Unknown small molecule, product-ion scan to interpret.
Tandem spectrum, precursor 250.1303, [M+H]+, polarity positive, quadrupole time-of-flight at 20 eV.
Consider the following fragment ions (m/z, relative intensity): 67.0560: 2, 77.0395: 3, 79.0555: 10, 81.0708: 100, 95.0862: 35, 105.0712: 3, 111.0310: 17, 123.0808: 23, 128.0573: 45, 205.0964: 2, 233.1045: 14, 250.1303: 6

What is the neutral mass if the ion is [M+H]+? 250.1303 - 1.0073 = 249.1230 Da.
Exam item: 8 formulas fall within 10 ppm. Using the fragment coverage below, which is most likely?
C11H15N5O2 +1.8 ppm, 100%
C8H16FN5O3 -2.8 ppm, 92%
C9H20N3O3P -4.8 ppm, 98%
C10H20ClN3O2 -5.5 ppm, 85%
Note: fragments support C11H15N5O2 best. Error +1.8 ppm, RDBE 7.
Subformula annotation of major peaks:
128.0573 C3H6N5O+, loss of C8H10O
123.0808 C8H11O+, loss of C3H5N5O
111.0310 C3H3N4O+, loss of C8H13NO
95.0862 C7H11+, loss of C4H5N5O2
81.0708 C6H9+, loss of C5H7N5O2
The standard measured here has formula C11H15N5O2 and structure C1C=CC(CC(=O)Nc2nn[nH]c2C(N)=O)CC1.
